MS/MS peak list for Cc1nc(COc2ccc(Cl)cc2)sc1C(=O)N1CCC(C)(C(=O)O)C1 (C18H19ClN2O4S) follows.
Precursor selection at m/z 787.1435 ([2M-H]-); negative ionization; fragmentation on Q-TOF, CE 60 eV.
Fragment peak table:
126.9960 999 C6H4ClO-
166.0066 365
202.0334 110 C11H8NOS-
70.9962 41
Ion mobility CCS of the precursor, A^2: 267.3
